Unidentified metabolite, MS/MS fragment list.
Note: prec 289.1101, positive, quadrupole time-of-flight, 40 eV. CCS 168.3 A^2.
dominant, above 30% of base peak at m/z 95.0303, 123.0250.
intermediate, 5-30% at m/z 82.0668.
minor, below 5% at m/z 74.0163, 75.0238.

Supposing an [M+H]+ ion, M works out to 289.1101 - 1.0073 = 288.1028 Da.
37 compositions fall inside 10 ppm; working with C14H13FN4O2 (+2.0 ppm; RDBE 10).
Sub-formulas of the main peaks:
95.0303 C6H4F+, loss of C8H10N4O2
82.0668 C5H8N+, loss of C9H6FN3O2
For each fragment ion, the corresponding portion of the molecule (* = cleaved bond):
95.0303 *c1ccc(F)cc1
82.0668 *C(CC)CC#N
Confirmed: c1cc(-c2nc(C(=O)NC(CC)CC#N)no2)ccc1F (C14H13FN4O2).
